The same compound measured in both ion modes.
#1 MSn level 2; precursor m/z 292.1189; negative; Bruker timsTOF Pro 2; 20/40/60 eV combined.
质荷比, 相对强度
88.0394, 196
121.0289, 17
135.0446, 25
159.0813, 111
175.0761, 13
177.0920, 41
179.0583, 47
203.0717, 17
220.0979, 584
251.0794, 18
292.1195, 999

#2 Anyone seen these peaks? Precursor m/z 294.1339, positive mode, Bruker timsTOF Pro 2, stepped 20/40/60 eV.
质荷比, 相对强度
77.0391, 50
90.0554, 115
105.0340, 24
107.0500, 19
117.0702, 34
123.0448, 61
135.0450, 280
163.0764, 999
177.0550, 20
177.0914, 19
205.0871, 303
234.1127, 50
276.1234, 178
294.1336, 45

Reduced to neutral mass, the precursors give 293.1262 from 292.1189 as [M-H]-; 293.1266 from 294.1339 as [M+H]+.
formula: C15H19NO5
fragments: from the [M-H]- precursor, 220.0979 C12H14NO3-; 179.0583 C9H9NO3-; 177.0920 C11H13O2-; 159.0813 C11H11O-; 88.0394 C3H6NO2-
smiles: O=C(O)CCNC(=O)CCc1ccc2c(c1)OCCCO2
